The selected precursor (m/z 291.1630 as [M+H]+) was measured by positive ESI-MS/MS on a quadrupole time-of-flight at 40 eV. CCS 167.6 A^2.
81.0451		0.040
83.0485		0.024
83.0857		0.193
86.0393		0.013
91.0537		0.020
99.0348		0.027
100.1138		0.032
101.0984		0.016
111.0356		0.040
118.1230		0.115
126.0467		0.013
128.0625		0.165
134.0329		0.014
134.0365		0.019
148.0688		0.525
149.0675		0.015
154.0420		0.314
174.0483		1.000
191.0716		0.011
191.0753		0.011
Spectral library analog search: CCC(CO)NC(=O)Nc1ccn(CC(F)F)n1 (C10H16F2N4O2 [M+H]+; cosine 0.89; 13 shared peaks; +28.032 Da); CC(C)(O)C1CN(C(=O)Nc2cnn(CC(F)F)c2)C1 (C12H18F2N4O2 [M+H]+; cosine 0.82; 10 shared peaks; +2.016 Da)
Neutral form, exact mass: 290.1554
Suggest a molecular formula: C12H20F2N4O2
What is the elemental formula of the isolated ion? C12H21F2N4O2+
What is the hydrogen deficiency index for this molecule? 4
Candidate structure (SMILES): CC(C)(C)C(CO)NC(=O)Nc1ccn(CC(F)F)n1
What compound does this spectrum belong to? 1-[1-(2,2-difluoroethyl)-1H-pyrazol-3-yl]-3-[(2S)-1-hydroxy-3,3-dimethylbutan-2-yl]urea
